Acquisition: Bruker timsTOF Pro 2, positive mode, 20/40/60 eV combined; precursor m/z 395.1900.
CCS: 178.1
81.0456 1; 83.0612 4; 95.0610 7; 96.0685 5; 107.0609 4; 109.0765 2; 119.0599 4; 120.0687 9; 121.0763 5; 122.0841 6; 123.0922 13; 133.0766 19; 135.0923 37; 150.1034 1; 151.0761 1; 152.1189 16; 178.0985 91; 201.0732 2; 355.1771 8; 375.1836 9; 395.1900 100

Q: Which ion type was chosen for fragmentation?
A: [M+H]+
Q: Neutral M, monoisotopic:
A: 394.1816
Q: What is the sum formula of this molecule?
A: C19H24F2N4O3
Q: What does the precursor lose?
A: FH (hydrogen fluoride) to 375.1836
Q: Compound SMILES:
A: COc1ccc(CCNC(=O)N2CCC(c3nccn3C)C2)cc1OC(F)F
